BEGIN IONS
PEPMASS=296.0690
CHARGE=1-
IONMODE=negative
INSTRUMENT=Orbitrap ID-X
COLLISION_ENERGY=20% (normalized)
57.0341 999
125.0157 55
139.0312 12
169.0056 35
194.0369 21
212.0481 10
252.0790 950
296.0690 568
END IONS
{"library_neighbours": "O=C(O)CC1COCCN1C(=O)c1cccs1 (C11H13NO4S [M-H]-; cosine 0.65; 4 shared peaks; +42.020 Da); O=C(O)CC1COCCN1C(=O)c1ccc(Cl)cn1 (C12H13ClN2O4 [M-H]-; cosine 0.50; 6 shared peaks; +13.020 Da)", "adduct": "[M-H]-", "candidate_formulas": "C18H10F3N (-0.9 ppm), C14H16ClNO4 (-1.7 ppm), C9H16ClF4NO3 (+2.7 ppm), C15H11N3O4 (+4.4 ppm); 25 CHNOPSFCl formulas within 5 ppm", "formula": "C14H16ClNO4", "fragments": "252.0790 C13H15ClNO2-; 125.0157 C7H6Cl-; 57.0341 C3H5O-", "rdbe": "7", "smiles": "Cc1cccc(C(=O)N2CCOCC2CC(=O)O)c1Cl", "name": "2-[4-(2-chloro-3-methylbenzoyl)morpholin-3-yl]acetic acid"}
